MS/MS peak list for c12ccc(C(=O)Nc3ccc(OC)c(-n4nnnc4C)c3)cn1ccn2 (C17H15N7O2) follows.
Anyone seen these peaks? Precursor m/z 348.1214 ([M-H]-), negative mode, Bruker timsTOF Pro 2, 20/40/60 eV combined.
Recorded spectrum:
strong (>30%): 160.052 [C8H6N3O-] 172.052 [C9H6N3O-] 289.083 [C15H9N6O-] 290.072 305.093 348.123 [C17H14N7O2-]
medium (5-30%): 117.046 [C7H5N2-] 119.025 133.038 161.041 173.028 187.039 202.062 279.089 304.085 333.100 [C16H11N7O2-]
